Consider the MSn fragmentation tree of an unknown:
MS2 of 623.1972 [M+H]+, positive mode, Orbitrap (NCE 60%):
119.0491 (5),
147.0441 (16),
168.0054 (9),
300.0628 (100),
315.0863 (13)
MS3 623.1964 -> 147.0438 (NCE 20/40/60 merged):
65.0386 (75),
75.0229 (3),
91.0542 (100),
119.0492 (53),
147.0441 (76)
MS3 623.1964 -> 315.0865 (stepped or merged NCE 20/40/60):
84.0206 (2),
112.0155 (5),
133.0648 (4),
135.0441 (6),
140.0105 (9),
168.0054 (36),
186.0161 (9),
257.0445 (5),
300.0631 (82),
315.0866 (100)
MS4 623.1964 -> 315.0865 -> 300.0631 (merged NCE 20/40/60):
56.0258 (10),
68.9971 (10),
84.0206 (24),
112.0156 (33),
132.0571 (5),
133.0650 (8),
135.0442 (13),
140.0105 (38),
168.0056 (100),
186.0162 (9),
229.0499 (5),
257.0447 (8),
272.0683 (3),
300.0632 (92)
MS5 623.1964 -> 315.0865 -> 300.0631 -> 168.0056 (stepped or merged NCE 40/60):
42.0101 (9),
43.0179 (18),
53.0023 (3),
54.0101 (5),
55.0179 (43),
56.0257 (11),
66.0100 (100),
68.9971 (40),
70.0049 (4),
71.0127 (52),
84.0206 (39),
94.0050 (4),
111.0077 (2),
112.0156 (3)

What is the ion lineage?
C29H35O15+ -(C20H28O13)-> C9H7O2+
C29H35O15+ -(C12H20O9)-> C17H15O6+ -(CH3)-> C16H12O6+ -(C9H8O)-> C7H4O5+
Formula: C29H34O15
Class: Flavonoids / Flavonoid glycosides
Smiles: COc1ccc(-c2cc(=O)c3c(O)c(OC)c(OC4OC(CO)C(O)C(O)C4OC4OC(C)C(O)C(O)C4O)cc3o2)cc1
